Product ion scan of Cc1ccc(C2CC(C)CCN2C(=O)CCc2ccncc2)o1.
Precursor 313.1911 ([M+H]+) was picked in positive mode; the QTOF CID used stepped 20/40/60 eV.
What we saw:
Mass | 77.0395 | 95.0500 | 98.0972 | 106.0660 | 134.0609 | 151.0874 | 163.1123 | 231.1504 | 313.1918
RA | 0.03 | 0.06 | 0.04 | 0.64 | 0.11 | 0.02 | 0.12 | 0.02 | 1.00
assignment | C6H5+ | C6H7O+ | C6H12N+ | C7H8N+ | C8H8NO+ | C8H11N2O+ | C11H15O+ | C14H19N2O+ | C19H25N2O2+
